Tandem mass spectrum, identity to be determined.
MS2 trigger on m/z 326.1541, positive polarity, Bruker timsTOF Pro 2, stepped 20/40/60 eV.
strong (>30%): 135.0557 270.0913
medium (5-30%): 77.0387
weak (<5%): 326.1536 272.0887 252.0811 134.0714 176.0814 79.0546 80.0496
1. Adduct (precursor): [M+H]+
2. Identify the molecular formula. C15H23N3O3S
3. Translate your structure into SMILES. CC(C)(C)n1nc(C2CC2)cc1C(=O)NC1CCS(=O)(=O)C1
